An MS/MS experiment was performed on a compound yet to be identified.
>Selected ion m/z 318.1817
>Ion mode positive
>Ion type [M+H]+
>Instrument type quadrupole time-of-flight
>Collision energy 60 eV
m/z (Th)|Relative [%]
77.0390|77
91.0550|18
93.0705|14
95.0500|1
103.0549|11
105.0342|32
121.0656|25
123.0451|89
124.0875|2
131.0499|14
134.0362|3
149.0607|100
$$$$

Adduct [M+H]+ -> M = 318.1817 - 1.0073 = 317.1744 Da
Against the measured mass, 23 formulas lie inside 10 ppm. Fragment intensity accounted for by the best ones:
C17H23N3O3 +1.5 ppm, 100%
C14H24FN3O4 -2.1 ppm, 100%
C10H20FN9O2 +6.4 ppm, 100%
Result: C17H23N3O3 (+1.5 ppm, RDBE 8). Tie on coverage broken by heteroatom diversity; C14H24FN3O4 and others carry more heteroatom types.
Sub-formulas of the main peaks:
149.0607 C9H9O2+, loss of C8H15N3O
131.0499 C9H7O+, loss of C8H17N3O2
123.0451 C7H7O2+, loss of C10H17N3O
121.0656 C8H9O+, loss of C9H15N3O2
105.0342 C7H5O+, loss of C10H19N3O2
91.0550 C7H7+, loss of C10H17N3O3; benzyl/tropylium
77.0390 C6H5+, loss of C11H19N3O3; phenyl
Fragments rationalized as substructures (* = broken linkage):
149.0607 *Cc1ccc2c(c1)OCCO2
So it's COCCn1nc(C)c(NCc2ccc3c(c2)OCCO3)c1C, which fits C17H23N3O3.
